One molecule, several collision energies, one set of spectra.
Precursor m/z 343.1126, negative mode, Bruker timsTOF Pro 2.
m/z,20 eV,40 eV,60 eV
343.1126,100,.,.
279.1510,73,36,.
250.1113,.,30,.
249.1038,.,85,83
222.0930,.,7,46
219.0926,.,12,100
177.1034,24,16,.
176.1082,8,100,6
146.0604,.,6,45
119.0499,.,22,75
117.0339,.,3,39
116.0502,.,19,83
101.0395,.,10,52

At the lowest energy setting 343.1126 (C18H19N2O3S-) is the base peak; at the highest, 219.0926 (C15H11N2-) is.
Q: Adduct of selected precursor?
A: [M-H]-
Q: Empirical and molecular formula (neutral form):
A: C18H20N2O3S
Q: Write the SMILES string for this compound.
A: C(C)N(C)c1ccc(C(=O)NC2CS(=O)(=O)c3ccccc32)cc1
Q: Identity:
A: N-(1,1-dioxo-2,3-dihydro-1lambda6-benzothiophen-3-yl)-4-[ethyl(methyl)amino]benzamide
